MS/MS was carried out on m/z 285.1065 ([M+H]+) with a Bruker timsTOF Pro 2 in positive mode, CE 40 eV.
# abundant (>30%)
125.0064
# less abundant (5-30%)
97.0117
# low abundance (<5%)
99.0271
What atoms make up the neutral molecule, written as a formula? C16H16N2OS. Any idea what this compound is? N-[4-(1-cyano-1-methylethyl)phenyl]-3-methylthiophene-2-carboxamide. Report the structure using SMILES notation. C(#N)C(C)(C)c1ccc(NC(=O)c2sccc2C)cc1.
